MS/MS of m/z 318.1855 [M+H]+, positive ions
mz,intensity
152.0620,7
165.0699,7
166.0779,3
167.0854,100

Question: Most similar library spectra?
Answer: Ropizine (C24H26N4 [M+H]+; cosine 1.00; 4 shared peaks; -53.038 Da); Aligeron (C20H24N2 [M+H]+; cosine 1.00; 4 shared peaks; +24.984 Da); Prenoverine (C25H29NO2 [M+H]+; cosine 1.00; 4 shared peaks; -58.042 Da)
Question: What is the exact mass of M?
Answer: 317.1780
Question: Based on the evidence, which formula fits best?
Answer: C22H23NO
Question: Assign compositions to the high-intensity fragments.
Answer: 167.0854 C13H11+; 165.0699 C13H9+; 152.0620 C12H8+
Question: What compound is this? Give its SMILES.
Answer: CC(NCc1ccc(-c2ccccc2)cc1)C(O)c1ccccc1
Question: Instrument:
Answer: Orbitrap ID-X
Question: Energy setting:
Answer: 60% (normalized)
